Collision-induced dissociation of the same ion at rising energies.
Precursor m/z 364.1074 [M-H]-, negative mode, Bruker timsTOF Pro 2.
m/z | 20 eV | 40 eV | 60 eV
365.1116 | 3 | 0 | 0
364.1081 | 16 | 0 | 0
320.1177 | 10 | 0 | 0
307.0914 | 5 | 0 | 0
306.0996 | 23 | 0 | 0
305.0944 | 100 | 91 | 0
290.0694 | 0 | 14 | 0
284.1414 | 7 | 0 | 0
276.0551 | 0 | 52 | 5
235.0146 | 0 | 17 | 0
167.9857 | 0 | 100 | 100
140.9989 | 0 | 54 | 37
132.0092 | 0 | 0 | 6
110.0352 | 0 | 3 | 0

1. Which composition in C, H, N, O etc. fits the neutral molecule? C17H20ClN3O4
2. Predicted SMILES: CCC(CC)n1nccc1C(=O)Nc1ccc(OCC(=O)O)c(Cl)c1
